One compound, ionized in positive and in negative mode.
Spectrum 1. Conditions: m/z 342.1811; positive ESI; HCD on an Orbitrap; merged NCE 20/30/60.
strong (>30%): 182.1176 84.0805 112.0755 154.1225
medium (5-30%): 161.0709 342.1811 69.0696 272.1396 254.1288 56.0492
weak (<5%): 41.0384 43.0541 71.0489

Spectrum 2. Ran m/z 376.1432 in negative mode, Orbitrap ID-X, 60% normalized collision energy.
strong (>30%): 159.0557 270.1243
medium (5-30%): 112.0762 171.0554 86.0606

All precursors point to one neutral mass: 341.1738 from 342.1811 as [M+H]+; 341.1738 from 376.1432 as [M+Cl]-.
1. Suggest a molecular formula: C19H23N3O3
2. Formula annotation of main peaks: from the [M+Cl]- precursor, 270.1243 C15H16N3O2-, 159.0557 C9H7N2O-, 112.0762 C6H10NO-, 86.0606 C4H8NO-
3. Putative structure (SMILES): CCCC(=O)N1CCCC(C(=O)Nc2cccc3c(=O)[nH]ccc23)C1
